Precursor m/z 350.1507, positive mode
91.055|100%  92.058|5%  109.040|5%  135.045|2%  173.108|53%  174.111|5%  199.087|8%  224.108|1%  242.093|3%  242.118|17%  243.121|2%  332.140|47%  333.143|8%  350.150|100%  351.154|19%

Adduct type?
[M+H]+
Write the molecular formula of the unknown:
C20H19N3O3
Diagnostic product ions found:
91.055 = benzyl/tropylium
functional_groups:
carboxylic acid; amide; benzene ring; pyrazole
Any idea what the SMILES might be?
Cc1c(C(=O)NCc2cccc(C(=O)O)c2)cnn1Cc1ccccc1
Instrument:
Bruker timsTOF Pro 2
CE:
20 eV
Collision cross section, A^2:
190.5
